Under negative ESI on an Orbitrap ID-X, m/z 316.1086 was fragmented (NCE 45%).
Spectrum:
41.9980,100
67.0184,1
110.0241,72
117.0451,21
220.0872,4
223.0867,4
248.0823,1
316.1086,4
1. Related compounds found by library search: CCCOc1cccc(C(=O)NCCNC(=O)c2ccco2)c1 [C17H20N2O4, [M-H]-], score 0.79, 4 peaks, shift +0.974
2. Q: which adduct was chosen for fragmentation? [M-H]-
3. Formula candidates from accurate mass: C11H16F5N3O2 (-1.2 ppm), C19H15N3O2 (-1.7 ppm), C14H15F4N3O (+2.4 ppm), C8H17F2N5O6 (+3.7 ppm), C14H18F3N3S (-4.7 ppm); 27 CHNOPSFCl formulas within 5 ppm
4. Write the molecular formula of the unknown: C19H15N3O2
5. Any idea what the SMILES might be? O=C(NC(c1ccccc1)c1nc2ccccc2[nH]1)c1ccco1
